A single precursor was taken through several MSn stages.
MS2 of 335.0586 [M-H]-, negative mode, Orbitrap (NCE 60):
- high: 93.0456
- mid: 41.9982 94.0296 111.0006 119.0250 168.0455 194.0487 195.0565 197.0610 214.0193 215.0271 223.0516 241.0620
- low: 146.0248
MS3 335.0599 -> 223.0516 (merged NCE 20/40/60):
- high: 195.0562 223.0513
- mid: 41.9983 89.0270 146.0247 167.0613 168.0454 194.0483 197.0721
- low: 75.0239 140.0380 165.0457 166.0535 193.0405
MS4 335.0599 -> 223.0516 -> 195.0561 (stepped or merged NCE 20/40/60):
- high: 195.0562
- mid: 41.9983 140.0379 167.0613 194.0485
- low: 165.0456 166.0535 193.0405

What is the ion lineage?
C19H12ClN2O2- -(C6H5Cl)-> C13H7N2O2- -(CO)-> C12H7N2O-
{"formula": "C19H13ClN2O2", "smiles": "O=C(Nc1ccncc1)c1ccccc1C(=O)c1ccc(Cl)cc1"}
